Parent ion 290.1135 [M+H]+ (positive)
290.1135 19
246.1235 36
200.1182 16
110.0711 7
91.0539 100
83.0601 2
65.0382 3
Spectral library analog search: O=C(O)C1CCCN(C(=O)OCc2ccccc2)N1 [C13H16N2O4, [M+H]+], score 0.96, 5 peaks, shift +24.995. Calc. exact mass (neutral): 289.1063. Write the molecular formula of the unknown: C14H15N3O4. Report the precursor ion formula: C14H16N3O4+. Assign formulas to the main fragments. 246.1235 C13H16N3O2+; 200.1182 C12H14N3+; 91.0539 C7H7+. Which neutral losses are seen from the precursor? CO2 (carbon dioxide) to 246.1235. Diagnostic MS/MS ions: 110.0711 = histidine immonium; 91.0539 = benzyl/tropylium. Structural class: Organic acids and derivatives > Carboxylic acids and derivatives > Amino acids, peptides, and analogues. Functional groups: carboxylic acid; carbamate; benzene ring; imidazole. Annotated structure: O=C(NC(Cc1cnc[nH]1)C(=O)O)OCc1ccccc1. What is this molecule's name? Z-His-OH. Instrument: Orbitrap ID-X. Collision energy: merged NCE 20/30/60.
